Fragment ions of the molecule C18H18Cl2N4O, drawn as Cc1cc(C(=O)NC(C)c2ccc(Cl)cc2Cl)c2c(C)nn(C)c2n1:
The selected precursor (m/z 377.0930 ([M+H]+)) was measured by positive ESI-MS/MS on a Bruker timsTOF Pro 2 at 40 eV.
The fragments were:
137.0158		9 = C8H6Cl+
160.0874		6 = C9H10N3+
161.0950		5
162.1029		18 = C9H12N3+
172.9924		35 = C8H7Cl2+
177.1143		5 = C9H13N4+
188.0822		3 = C10H10N3O+
205.1089		100 = C10H13N4O+
377.0945		14 = C18H19Cl2N4O+
Collision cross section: 190.8
